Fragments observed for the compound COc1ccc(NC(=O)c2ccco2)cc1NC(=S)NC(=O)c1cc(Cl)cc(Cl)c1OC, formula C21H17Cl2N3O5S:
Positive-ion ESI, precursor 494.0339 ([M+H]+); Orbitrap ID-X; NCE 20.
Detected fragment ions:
202.9663 52
218.9436 5
219.9929 39
233.0923 100
275.0487 86
494.0339 4
